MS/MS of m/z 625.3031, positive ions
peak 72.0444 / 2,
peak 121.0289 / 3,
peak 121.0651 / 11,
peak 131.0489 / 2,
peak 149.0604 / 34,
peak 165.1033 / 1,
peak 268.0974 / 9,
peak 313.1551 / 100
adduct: [2M+H]+
neutral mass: 312.1474
formula: C18H20N2O3
smiles: O=C(Nc1ccc(C(=O)N(C)C)cc1)c1ccccc1OCC
instrument: Bruker timsTOF Pro 2
collision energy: 20/40/60 eV combined
ccs: 246.1
